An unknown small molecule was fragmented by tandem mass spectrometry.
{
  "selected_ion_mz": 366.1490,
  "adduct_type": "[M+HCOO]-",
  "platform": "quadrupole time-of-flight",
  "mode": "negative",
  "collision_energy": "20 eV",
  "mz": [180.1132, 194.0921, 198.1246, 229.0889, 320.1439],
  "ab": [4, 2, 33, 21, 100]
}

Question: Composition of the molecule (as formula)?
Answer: C16H23N3O2S
Question: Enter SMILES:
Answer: NC(=O)CN1CCC(NC(=O)CSCc2ccccc2)CC1
